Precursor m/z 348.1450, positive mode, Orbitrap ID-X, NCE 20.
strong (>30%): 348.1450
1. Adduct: [M+H]+
2. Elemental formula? C19H17N5O2
